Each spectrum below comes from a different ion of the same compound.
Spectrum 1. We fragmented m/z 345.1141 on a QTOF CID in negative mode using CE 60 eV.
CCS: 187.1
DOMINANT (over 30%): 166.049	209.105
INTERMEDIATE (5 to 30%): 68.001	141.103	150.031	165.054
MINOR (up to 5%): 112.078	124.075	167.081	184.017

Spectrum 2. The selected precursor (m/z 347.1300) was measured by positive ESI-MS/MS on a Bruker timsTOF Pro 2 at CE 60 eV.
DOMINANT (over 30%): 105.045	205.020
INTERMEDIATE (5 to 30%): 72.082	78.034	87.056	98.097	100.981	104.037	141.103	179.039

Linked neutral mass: 346.1214 from 345.1141 as [M-H]-, 346.1227 from 347.1300 as [M+H]+
Which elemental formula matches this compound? C15H18N6O2S
Fragment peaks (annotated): from the [M+H]+ precursor, 205.020 C8H5N4OS+; 179.039 C7H7N4S+; 105.045 C6H5N2+; 87.056 C3H7N2O+; 78.034 C5H4N+
Compound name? 3-oxo-2-(propan-2-yl)-N-[5-(pyridin-2-yl)-1,3,4-thiadiazol-2-yl]piperazine-1-carboxamide
Assigned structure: CC(C)C1C(=O)NCCN1C(=O)Nc1nnc(-c2ccccn2)s1
